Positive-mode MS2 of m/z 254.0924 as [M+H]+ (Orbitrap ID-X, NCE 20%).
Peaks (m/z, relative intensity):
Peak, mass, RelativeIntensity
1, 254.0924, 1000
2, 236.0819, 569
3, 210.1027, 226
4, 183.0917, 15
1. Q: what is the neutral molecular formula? C14H11N3O2
2. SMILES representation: Cn1nc(C(=O)O)c2c(-c3ccccc3)ccnc21
